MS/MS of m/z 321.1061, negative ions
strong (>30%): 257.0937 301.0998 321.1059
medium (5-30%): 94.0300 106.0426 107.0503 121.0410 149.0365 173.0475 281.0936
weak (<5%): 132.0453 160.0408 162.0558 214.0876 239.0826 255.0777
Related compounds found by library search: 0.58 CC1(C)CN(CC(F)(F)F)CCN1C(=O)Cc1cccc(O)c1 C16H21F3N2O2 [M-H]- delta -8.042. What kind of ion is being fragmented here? [M-H]-. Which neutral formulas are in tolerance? C16H16F2N2O3 (+1.5 ppm), C13H21Cl2FN4 (+2.0 ppm), C16H19FN2O2S (-5.4 ppm); 61 CHNOPSFCl formulas within 10 ppm. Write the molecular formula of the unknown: C16H16F2N2O3. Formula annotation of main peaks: 301.0998 C16H14FN2O3-; 281.0936 C16H13N2O3-; 257.0937 C14H13N2O3-; 255.0777 C14H11N2O3-; 121.0410 C6H5N2O-; 107.0503 C7H7O-; 106.0426 C7H6O-; 94.0300 C5H4NO-. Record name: N-{[6-(2,2-difluoroethoxy)pyridin-2-yl]methyl}-3-hydroxy-4-methylbenzamide. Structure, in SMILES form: Cc1ccc(C(=O)NCc2cccc(OCC(F)F)n2)cc1O. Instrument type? Bruker timsTOF Pro 2. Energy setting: stepped 20/40/60 eV. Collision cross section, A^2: 175.4.
